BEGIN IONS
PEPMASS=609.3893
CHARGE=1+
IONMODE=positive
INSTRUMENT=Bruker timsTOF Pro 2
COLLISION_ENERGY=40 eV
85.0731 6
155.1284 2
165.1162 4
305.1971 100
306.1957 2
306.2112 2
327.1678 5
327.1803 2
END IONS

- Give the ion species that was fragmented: [2M+H]+
- Best-fit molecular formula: C16H24N4O2
- Can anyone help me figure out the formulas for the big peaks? 305.1971 C16H25N4O2+
- Candidate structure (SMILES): O=C(C(O)C1CCCCC1)N1CCn2c(nnc2C2CC2)C1
